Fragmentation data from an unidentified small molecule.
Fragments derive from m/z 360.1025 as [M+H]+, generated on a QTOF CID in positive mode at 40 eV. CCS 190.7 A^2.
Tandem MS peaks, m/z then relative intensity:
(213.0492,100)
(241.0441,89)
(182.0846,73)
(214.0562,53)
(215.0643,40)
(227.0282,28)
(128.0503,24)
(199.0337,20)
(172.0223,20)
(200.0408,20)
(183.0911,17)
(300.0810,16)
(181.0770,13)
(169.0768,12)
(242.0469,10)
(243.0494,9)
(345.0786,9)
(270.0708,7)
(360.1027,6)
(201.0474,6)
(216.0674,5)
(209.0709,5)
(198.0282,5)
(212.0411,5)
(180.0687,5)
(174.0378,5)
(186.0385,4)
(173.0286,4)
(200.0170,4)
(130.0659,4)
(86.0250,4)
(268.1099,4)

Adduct [M+H]+ -> M = 360.1025 - 1.0073 = 359.0952 Da
formula_candidates=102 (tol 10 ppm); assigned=C17H17N3O4S; error=+3.5 ppm; rdbe=11
How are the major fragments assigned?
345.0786 C16H15N3O4S+, loss of a methyl radical (CH3)
300.0810 C15H14N3O2S+, loss of C2H4O2
241.0441 C13H9N2OS+, loss of C4H9NO3
227.0282 C12H7N2OS+, loss of C5H11NO3
215.0643 C12H11N2S+, loss of C5H7NO4
214.0562 C12H10N2S+, loss of C5H8NO4
213.0492 C12H9N2S+, loss of C5H9NO4
200.0408 C11H8N2S+, loss of C6H10NO4
199.0337 C11H7N2S+, loss of C6H11NO4
The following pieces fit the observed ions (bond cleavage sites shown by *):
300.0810 *C(O)CNC(=O)c1cc2c(C)nn(-c3ccccc3)c2s1
241.0441 *C(=O)c1cc2c(C)nn(-c3ccccc3)c2s1
227.0282 *C(=O)c1cc2c(*)nn(-c3ccccc3)c2s1
215.0643 *c1cc2c(C)nn(-c3ccccc3)c2s1
The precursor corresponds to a C17H17N3O4S species with structure COC(=O)C(O)CNC(=O)c1cc2c(C)nn(-c3ccccc3)c2s1.
